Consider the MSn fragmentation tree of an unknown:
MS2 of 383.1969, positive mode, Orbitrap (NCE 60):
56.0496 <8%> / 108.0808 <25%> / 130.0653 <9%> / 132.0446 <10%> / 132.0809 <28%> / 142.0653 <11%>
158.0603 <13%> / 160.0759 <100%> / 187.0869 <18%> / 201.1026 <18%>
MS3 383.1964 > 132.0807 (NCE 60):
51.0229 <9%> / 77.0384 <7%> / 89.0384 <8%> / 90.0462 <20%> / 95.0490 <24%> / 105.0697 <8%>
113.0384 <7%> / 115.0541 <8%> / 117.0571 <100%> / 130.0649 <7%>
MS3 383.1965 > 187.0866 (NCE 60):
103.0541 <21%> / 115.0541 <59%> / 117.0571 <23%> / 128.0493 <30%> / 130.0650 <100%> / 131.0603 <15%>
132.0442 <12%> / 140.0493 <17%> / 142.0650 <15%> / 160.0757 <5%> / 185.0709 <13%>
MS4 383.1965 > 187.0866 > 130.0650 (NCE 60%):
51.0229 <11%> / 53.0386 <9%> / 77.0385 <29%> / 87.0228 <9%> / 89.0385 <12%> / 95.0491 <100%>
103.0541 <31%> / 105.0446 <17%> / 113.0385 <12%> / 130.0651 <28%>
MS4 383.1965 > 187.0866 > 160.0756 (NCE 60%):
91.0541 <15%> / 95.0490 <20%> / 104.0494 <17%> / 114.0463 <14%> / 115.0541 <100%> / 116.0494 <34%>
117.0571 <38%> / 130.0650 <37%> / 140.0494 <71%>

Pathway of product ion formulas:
C22H27N2O4+ -(C13H17NO4)-> C9H10N+
C22H27N2O4+ -(C11H16O3)-> C11H11N2O+ -(C2H3NO)-> C9H8N+
C22H27N2O4+ -(C11H16O3)-> C11H11N2O+ -(CHN)-> C10H10NO+
Q: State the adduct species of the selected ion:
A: [M+H]+
Q: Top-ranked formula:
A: C22H26N2O4
Q: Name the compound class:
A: Organoheterocyclic compounds / Indolizidines
Q: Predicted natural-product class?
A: Alkaloids > Tryptophan alkaloids > Simple oxindole alkaloids
Q: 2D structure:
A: c1ccc2c(c1)NC(=O)C21CCN2CC(C=C)C(C(=COC)C(=O)OC)CC21
